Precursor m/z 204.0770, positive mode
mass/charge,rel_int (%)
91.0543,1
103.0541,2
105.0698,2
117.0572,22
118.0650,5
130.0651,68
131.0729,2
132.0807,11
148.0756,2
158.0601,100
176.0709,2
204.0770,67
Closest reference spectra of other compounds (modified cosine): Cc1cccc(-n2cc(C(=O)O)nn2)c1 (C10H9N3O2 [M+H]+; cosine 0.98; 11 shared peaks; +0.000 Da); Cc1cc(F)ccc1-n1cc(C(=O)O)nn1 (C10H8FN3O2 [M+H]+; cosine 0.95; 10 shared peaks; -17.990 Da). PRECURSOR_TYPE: [M+H]+. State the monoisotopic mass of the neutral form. 203.0695. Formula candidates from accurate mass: C10H9N3O2 (+1.2 ppm), C5H12F3N3S (-3.3 ppm), C7H13ClF3N (+4.2 ppm), C7H10FN3O3 (-4.4 ppm). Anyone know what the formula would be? C10H9N3O2. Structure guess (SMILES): Cc1ccc(-n2cc(C(=O)O)nn2)cc1. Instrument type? Orbitrap ID-X. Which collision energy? NCE 20.
